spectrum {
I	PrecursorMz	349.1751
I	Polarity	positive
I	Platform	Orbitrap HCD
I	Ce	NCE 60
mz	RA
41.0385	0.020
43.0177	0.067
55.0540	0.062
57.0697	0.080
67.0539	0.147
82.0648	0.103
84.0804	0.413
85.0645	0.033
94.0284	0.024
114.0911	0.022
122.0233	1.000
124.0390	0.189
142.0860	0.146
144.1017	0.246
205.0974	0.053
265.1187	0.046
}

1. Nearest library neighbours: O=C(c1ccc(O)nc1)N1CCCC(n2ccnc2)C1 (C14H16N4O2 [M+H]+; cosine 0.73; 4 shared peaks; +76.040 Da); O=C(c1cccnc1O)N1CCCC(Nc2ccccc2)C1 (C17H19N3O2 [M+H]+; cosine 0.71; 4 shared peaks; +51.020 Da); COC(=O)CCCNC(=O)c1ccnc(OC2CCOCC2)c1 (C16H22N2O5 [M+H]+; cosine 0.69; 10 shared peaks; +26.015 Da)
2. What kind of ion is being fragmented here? [M+H]+
3. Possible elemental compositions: C15H28ClF3O3 (-0.2 ppm), C18H24N2O5 (-2.0 ppm), C11H24N8O3S (-4.0 ppm); 25 CHNOPSFCl formulas within 5 ppm
4. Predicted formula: C18H24N2O5
5. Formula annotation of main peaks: 144.1017 C7H14NO2+; 122.0233 C6H4NO2+; 84.0804 C5H10N+
6. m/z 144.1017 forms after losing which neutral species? C11H11NO3
7. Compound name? methyl 1-[6-(oxan-4-yloxy)pyridine-3-carbonyl]piperidine-2-carboxylate
8. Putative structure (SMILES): C1CC(Oc2ccc(C(=O)N3CCCCC3C(=O)OC)cn2)CCO1
